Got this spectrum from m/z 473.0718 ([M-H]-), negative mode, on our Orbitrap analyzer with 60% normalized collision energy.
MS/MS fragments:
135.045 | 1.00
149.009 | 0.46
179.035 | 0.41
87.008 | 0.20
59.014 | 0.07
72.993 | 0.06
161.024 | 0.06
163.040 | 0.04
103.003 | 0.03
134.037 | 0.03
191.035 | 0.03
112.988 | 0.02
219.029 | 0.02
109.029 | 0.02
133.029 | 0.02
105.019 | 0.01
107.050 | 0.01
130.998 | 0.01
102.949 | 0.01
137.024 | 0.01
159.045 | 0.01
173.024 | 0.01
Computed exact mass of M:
474.0798
Q: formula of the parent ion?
C22H17O12-
Q: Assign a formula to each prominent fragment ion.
179.035 C9H7O4-, 149.009 C4H5O6-, 135.045 C8H7O2-
Which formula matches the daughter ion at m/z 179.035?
C9H7O4-
Single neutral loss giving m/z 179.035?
C13H10O8
Key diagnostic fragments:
179.035 = caffeate, 163.040 = coumarate, 59.014 = acetate or sugar cross-ring ion
What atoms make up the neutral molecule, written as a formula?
C22H18O12
Calculate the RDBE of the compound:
14
Based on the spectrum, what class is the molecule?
Carboxylic acids and derivatives / Tetracarboxylic acids and derivatives
NP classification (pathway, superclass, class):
Shikimates and Phenylpropanoids > Phenylpropanoids (C6-C3)
functional_groups:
carboxylic acid; ester; phenol; benzene ring
Report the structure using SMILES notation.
O=C(C=Cc1ccc(O)c(O)c1)OC(C(=O)O)C(OC(=O)C=Cc1ccc(O)c(O)c1)C(=O)O
Q: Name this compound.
Chicoric acid
Which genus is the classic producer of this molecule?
Echinacea
